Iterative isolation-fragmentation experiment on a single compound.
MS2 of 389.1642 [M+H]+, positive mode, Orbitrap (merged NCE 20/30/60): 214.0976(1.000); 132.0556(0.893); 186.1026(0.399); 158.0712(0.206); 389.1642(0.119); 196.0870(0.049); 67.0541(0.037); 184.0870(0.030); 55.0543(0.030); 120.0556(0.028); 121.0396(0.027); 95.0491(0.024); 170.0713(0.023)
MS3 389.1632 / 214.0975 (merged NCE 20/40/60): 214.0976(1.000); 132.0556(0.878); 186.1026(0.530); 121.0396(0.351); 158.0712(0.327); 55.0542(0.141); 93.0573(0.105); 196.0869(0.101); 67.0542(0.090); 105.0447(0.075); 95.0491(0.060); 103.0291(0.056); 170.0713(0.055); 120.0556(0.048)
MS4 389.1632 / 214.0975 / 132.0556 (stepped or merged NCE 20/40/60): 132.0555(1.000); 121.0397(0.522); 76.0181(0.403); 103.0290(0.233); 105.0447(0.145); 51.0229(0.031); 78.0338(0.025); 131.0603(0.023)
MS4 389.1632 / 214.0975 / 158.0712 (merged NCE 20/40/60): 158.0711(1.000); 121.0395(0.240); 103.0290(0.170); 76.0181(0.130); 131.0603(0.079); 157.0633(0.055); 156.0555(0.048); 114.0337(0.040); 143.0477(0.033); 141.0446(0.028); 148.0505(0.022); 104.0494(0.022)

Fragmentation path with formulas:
C19H25N4O3S+, minus C7H13NO2S gives C12H12N3O+, minus C5H6O gives C7H6N3+
C19H25N4O3S+, minus C7H13NO2S gives C12H12N3O+, minus C3H4O gives C9H8N3+
{"formula": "C19H24N4O3S", "smiles": "N#Cc1ccc(N2CCC(C(=O)N(C3CC3)C3CCS(=O)(=O)C3)CC2)nc1"}
